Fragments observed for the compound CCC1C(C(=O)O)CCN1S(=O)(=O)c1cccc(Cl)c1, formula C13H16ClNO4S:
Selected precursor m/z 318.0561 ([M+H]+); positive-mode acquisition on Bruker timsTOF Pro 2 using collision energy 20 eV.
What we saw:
big peaks (above 30% of base peak): 174.9620, 203.9891, 272.0514, 300.0458. mid-size peaks (5-30%): 96.0814, 124.0759, 318.0547. small peaks (below 5%): 81.0706, 83.0859, 111.0009, 125.0842, 176.9758.
